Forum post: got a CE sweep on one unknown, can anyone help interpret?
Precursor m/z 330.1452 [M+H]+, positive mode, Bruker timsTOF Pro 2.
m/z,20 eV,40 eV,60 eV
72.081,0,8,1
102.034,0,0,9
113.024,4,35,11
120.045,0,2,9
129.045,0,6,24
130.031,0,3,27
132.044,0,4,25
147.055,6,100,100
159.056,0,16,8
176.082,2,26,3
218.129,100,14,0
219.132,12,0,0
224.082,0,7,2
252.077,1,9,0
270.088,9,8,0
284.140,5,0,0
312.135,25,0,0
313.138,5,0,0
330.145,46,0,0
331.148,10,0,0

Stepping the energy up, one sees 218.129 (C12H16N3O+) lose its lead to 147.055 (C8H7N2O+).
Fragments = 312.135 C17H18N3O3+; 218.129 C12H16N3O+; 176.082 C9H10N3O+; 159.056 C9H7N2O+; 147.055 C8H7N2O+; 132.044 C8H6NO+; 129.045 C8H5N2+; 113.024 C5H5O3+
Formula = C17H19N3O4
Smiles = CC(C)N(Cc1nc2ccccc2c(=O)[nH]1)C(=O)C1CC1C(=O)O
